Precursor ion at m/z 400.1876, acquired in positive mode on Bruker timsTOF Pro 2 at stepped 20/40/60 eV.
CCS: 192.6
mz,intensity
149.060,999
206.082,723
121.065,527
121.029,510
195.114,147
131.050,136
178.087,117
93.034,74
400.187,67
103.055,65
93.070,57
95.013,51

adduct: [M+H]+
neutral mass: 399.1794
precursor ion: C21H26N3O5+
fragments: 206.082 C11H12NO3+, 149.060 C9H9O2+, 121.065 C8H9O+
formula: C21H25N3O5
rdbe: 11
groups: amide, benzene ring, piperidine, furan
smiles: CCOc1ccccc1C(=O)NCC(=O)NC1CCN(C(=O)c2ccco2)CC1
name: 2-[(2-ethoxyphenyl)formamido]-N-[1-(furan-2-carbonyl)piperidin-4-yl]acetamide
